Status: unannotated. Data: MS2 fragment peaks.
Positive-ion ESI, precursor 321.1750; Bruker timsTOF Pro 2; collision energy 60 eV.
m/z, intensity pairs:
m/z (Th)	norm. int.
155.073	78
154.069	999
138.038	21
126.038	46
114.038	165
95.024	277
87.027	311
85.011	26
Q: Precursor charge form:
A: [M+H]+
Q: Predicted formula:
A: C16H24N4OS
Q: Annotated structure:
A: Cc1nc(C(C)(C)NC(=O)c2cnn(C(C)(C)C)c2)sc1C
